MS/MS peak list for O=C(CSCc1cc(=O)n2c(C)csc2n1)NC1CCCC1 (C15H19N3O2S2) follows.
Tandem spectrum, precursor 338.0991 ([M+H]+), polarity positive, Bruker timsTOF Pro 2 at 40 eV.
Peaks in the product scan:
High [> 30 %]: 183.005 [C7H7N2S2+] / 197.021 [C8H9N2S2+] / 211.000 [C8H7N2OS2+] / 225.016 [C9H9N2OS2+]
Mid [5–30 %]: 139.033 [C6H7N2S+] / 151.033 [C7H7N2S+] / 152.041 [C7H8N2S+] / 165.049 / 168.990 [C6H5N2S2+] / 180.036 [C8H8N2OS+] / 181.044 [C8H9N2OS+] / 252.027 [C10H10N3OS2+] / 253.013
Low [≤ 5 %]: 163.033 [C8H7N2S+] / 164.041 / 178.020 [C8H6N2OS+] / 179.028 [C8H7N2OS+]
